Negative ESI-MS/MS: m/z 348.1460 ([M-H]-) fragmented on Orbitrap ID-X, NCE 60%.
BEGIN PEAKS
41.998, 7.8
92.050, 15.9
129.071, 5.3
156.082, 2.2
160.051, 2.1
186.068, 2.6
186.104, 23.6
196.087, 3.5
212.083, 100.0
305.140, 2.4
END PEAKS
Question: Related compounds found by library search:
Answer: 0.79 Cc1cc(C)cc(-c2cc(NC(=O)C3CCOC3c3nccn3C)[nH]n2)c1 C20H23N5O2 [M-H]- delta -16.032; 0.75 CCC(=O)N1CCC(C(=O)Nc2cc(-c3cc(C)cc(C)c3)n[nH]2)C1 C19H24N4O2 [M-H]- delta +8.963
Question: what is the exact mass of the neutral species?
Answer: 349.1539
Question: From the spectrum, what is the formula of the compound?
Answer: C19H19N5O2
Question: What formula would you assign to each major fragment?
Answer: 212.083 C12H10N3O-; 196.087 C12H10N3-; 186.104 C11H12N3-; 92.050 C6H6N-; 41.998 CNO-
Question: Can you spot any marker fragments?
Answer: 41.998 = cyanate
Question: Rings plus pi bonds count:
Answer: 13
Question: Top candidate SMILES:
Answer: Cc1cc(C)cc(-c2cc(NC(=O)c3ccc(NC(N)=O)cc3)n[nH]2)c1
